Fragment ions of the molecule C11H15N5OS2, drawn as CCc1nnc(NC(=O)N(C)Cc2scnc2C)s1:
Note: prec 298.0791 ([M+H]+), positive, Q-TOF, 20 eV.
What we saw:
dominant [above 30% of base peak] | 143.064 [C6H11N2S+]	156.023 [C5H6N3OS+]
intermediate [5-30%] | 100.022 [C4H6NS+]	112.022 [C5H6NS+]	298.079 [C11H16N5OS2+]
minor [below 5%] | 187.065 [C6H11N4OS+]
CCS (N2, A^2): 171.3
